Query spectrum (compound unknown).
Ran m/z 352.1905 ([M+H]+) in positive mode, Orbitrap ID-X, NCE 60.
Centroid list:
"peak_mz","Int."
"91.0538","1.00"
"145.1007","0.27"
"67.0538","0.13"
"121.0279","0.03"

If [M+H]+ is correct, the neutral compound is 352.1905 - 1.0073 = 351.1832 Da.
Entry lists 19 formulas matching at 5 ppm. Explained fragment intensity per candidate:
C22H25NO3 -0.6 ppm, 100%
C17H26ClN5O +1.8 ppm, 100%
C16H26N5O2P +2.3 ppm, 100%
C15H22FN7O2 +3.8 ppm, 100%
C19H26FNO4 -3.9 ppm, 100%
Rather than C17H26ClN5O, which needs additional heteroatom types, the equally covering C22H25NO3 is selected (-0.6 ppm, RDBE 11).
Fragments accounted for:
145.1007 C11H13+, loss of C11H13NO3
91.0538 C7H7+, loss of C15H19NO3
67.0538 C5H7+, loss of C17H19NO3
Likely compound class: Phenylacetamides
Structure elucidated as CC(NC(=O)C1(c2ccccc2)CCCC1)C1COc2ccccc2O1; its formula is C22H25NO3.
